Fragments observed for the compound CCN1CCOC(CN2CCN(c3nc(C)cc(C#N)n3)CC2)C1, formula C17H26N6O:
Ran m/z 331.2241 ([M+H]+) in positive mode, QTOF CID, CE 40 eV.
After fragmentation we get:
above 30% of base peak: m/z 86.0973 [C5H12N+] 102.0919 [C5H12NO+] 128.1078 [C7H14NO+] 161.0831 [C8H9N4+] 187.0990 [C10H11N4+] 216.1251 [C11H14N5+]
5-30%: m/z 72.0820 [C4H10N+] 84.0819 [C5H10N+] 100.0765 [C5H10NO+] 175.0984 [C9H11N4+] 185.0828 [C10H9N4+] 189.1141 [C10H13N4+] 201.1021
below 5%: m/z 82.0668 [C5H8N+] 118.0405 [C6H4N3+] 147.0672 [C7H7N4+] 171.1516 331.2264 [C17H27N6O+]
Collision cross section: 189.1
